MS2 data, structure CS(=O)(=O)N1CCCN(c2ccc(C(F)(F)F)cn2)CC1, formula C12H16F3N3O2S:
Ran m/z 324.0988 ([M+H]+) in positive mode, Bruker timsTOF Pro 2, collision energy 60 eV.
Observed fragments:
82.066;39 146.022;77 162.049;42 175.048;81 177.064;42 187.048;60 189.064;100 201.064;35
